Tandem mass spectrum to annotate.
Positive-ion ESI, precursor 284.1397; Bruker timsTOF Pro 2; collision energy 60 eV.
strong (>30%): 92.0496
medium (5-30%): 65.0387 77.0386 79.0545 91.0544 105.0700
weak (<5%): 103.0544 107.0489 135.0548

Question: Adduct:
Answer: [M+H]+
Question: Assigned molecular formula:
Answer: C16H17N3O2
Question: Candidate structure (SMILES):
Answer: c1ccc(CNC(=O)N2CCOc3ccccc3C2)nc1
